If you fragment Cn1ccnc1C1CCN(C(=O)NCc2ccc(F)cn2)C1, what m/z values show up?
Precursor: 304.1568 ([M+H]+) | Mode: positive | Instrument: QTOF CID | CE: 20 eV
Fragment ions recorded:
strong (>30%): 152.119
medium (5-30%): 153.046 178.098 304.158
weak (<5%): 110.041
CCS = 167.4
